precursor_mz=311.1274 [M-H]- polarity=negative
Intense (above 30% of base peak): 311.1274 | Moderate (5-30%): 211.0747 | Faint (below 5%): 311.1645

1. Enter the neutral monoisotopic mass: 312.1353
2. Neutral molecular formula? C14H21ClN4O2
3. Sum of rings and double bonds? 6
4. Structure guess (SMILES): CC(C)(C)OC(=O)N1CCC(Nc2cc(Cl)ncn2)CC1
5. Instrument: Orbitrap ID-X
6. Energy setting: 20% (normalized)
